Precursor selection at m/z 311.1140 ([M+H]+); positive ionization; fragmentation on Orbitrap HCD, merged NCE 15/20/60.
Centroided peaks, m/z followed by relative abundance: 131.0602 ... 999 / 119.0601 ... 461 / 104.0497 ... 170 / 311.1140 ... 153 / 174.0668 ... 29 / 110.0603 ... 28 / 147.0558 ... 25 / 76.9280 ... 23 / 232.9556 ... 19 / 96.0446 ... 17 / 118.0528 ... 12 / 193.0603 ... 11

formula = C16H14N4O3
smiles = O=C(NCc1cnn2ccccc12)Nc1ccc2c(c1)OCO2
